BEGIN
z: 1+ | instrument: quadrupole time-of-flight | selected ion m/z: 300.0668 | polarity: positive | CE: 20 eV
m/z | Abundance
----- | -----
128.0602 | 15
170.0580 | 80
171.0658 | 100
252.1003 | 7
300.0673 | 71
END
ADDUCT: [M+Na]+
NEUTRAL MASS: 277.0773
FORMULA: C14H15NO3S
FRAGMENTS: 171.0658 C9H10NNaO+; 170.0580 C9H9NNaO+
SMILES: Cc1ccc(NC(=O)CS(=O)c2ccoc2C)cc1
